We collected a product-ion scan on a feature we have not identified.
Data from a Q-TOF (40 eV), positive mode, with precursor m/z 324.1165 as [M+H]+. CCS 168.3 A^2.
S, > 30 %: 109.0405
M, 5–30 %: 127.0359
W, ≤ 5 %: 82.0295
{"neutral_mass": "323.1081", "formula": "C15H15F2N3O3", "rdbe": "9", "groups": "carboxylic acid; amide; benzene ring; pyrazole; aryl fluoride", "smiles": "Cn1cc(C(=O)N(CCC(=O)O)Cc2cccc(F)c2F)cn1"}
